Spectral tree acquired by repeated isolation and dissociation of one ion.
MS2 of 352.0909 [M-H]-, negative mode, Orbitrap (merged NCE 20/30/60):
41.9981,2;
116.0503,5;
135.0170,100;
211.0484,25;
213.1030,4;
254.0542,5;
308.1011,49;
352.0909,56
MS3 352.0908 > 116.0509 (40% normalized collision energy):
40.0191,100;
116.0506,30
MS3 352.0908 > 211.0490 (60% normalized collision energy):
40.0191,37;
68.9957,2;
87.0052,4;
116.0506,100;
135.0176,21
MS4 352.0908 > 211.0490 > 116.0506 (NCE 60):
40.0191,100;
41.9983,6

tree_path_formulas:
C16H13F3N3O3- -(C8H7F3N2O3)-> C8H6N-
C16H13F3N3O3- -(C6H7NO3)-> C10H6F3N2- -(C2F3N)-> C8H6N-
{"formula": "C16H14F3N3O3", "smiles": "O=C(O)C1CCN(C(=O)c2cccc(-n3ccc(C(F)(F)F)n3)c2)C1"}
